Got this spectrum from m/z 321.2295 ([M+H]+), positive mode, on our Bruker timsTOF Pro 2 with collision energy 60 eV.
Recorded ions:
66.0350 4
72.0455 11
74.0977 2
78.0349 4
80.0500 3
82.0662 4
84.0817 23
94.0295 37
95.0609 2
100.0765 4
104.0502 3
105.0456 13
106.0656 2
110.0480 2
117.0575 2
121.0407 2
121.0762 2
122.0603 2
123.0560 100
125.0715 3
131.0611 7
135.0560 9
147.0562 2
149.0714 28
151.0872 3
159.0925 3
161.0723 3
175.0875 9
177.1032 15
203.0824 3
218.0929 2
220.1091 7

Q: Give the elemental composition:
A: C17H28N4O2
Q: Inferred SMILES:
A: CCOc1cccc(N2CCC(NC(=O)N(CC)CC)CC2)n1
